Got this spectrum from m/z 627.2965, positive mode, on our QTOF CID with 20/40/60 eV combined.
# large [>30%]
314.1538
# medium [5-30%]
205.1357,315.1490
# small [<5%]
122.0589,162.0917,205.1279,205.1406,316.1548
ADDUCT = [2M+H]+
FORMULA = C14H23N3O3S
GROUPS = tertiary amine, sulfonamide, pyridine, piperidine
SMILES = CCS(=O)(=O)NC1CCCN(Cc2ccn(C)c(=O)c2)C1
